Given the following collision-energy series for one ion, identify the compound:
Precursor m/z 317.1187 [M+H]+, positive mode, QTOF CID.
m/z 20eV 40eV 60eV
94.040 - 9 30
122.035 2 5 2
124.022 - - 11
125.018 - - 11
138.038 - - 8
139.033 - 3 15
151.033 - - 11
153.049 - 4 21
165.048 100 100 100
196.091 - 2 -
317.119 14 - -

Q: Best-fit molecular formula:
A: C14H16N6OS
Q: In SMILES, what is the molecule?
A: Cc1cn2c(CN(C)C(=O)c3nccnc3N)c(C)nc2s1
